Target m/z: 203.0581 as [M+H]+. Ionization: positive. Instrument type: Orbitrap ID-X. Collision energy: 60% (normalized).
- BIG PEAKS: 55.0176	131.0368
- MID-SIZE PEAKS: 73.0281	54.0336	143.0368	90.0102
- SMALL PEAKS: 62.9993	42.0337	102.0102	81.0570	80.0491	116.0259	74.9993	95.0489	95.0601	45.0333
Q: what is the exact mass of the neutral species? 202.0509. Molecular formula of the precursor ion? C8H12ClN2O2+. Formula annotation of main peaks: 131.0368 C5H8ClN2+; 73.0281 C3H5O2+; 55.0176 C3H3O+. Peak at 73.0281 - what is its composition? C3H5O2+. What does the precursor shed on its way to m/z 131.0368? C3H4O2. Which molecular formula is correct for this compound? C8H11ClN2O2. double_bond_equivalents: 4. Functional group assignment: carboxylic acid; pyrazole; aryl chloride. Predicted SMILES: Cc1nn(CCC(=O)O)c(C)c1Cl.
